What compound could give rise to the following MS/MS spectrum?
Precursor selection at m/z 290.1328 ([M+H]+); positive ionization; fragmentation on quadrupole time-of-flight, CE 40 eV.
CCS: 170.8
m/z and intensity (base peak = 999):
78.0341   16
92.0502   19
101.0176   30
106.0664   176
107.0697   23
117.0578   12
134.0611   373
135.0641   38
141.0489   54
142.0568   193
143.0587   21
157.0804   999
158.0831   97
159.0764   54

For [M+H]+ the neutral molecule weighs 290.1328 - 1.0073 = 289.1255.
10 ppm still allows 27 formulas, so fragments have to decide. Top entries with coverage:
C12H20FN3O2S -1.7 ppm, 82%
C15H19N3OS +2.2 ppm, 81%
C13H21FNO3P +4.2 ppm, 71%
C8H16FN9S +7.5 ppm, 63%
C12H23N3OS2 -9.4 ppm, 62%
Tie-break: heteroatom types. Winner C15H19N3OS (+2.2 ppm, RDBE 8); runner-up C12H20FN3O2S needs more element kinds.
Interpretation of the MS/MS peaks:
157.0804 C7H13N2S+, loss of C8H7NO
142.0568 C6H10N2S+, loss of C9H10NO
141.0489 C6H9N2S+, loss of C9H11NO
134.0611 C8H8NO+, loss of C7H12N2S
106.0664 C7H8N+, loss of C8H12N2OS
Answer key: N-(4-tert-butyl-1,3-thiazol-2-yl)-3-(pyridin-3-yl)propanamide (C15H19N3OS); SMILES CC(C)(C)c1csc(NC(=O)CCc2cccnc2)n1
